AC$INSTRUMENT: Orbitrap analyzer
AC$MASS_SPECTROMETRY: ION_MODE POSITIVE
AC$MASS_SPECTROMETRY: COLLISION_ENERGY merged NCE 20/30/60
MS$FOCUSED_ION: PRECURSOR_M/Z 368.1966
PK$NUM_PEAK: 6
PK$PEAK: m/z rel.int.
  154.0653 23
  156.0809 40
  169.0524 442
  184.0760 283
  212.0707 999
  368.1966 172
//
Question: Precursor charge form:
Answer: [M+H]+
Question: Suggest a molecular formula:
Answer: C21H25N3O3
Question: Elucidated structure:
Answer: COc1ccc(C(=O)N2CCC(N(C)C(C)=O)CC2)cc1-c1ccccn1
